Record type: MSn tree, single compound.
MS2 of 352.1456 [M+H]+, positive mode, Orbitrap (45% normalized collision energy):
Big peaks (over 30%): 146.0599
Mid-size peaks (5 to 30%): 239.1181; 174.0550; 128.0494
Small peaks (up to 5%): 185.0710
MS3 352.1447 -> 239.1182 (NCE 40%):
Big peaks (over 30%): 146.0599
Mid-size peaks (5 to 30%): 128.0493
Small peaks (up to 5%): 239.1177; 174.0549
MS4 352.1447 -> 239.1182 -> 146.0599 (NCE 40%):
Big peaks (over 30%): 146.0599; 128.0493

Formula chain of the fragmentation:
C20H19FN3O2+ -(C5H4FNO)-> C15H15N2O+ -(C6H7N)-> C9H8NO+
{"formula": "C20H18FN3O2", "smiles": "O=C(c1ccc2ccccc2n1)N1CCC(COc2ccc(F)cn2)C1"}
